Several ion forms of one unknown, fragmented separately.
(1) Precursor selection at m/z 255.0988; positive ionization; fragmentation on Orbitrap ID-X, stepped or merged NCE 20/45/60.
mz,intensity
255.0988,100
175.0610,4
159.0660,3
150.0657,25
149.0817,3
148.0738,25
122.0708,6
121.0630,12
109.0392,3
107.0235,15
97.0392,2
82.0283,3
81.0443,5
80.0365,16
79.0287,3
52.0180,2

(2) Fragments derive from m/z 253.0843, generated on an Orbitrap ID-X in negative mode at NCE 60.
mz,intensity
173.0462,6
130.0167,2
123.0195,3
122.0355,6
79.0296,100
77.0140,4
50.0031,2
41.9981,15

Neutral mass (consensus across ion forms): 254.0915 from 255.0988 as [M+H]+; 254.0916 from 253.0843 as [M-H]-
Chemical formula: C12H10N6O. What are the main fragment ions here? from the [M-H]- precursor, 173.0462 C8H5N4O-; 122.0355 C5H4N3O-; 79.0296 C4H3N2-; 77.0140 C4HN2-; 41.9981 CNO-. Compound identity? N-{2-methyl-[1,2,4]triazolo[1,5-a]pyridin-6-yl}pyrimidine-5-carboxamide. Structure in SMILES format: n1cncc(C(=O)Nc2ccc3nc(C)nn3c2)c1.
